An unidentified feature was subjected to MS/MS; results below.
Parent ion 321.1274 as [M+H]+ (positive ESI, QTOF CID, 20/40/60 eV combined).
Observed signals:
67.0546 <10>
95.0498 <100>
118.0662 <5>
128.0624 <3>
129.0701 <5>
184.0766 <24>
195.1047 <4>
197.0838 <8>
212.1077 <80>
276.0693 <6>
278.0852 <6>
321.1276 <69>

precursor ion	C16H21N2O3S+
formula	C16H20N2O3S
groups	amide; sulfonamide; benzene ring
smiles	O=C(C1=CCCC1)N1CCc2ccc(S(=O)(=O)N(C)C)cc21
